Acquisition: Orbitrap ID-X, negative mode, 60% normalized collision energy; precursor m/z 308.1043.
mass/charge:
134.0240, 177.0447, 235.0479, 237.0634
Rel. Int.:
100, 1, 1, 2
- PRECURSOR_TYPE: [M-H]-
- Formulas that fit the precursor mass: C17H15N3O3 (+0.8 ppm), C11H20ClF4NO2 (-0.9 ppm), C9H16F5N3O3 (+1.3 ppm), C12H16ClN7O (+3.5 ppm), C12H15F4N3O2 (+5.0 ppm); 20 CHNOPSFCl formulas within 5 ppm
- Determine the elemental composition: C17H15N3O3
- Precursor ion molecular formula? C17H14N3O3-
- Can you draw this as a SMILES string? c1ccccc1C=NNC(=O)CCn1c(=O)oc2ccccc21
